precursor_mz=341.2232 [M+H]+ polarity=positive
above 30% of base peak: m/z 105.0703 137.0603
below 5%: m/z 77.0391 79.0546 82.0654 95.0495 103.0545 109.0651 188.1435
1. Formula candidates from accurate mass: C21H28N2O2 (+2.5 ppm), C13H33ClN6S (-4.9 ppm), C11H32N8S2 (-9.4 ppm); 30 CHNOPSFCl formulas within 10 ppm
2. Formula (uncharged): C21H28N2O2
3. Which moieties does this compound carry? amide; tertiary amine; benzene ring; piperidine; furan
4. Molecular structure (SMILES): Cc1ccccc1CN1CCC(NC(=O)c2c(C)oc(C)c2C)CC1
5. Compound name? 2,4,5-trimethyl-N-{1-[(2-methylphenyl)methyl]piperidin-4-yl}furan-3-carboxamide
6. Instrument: Bruker timsTOF Pro 2
7. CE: 40 eV
8. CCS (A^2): 185.4
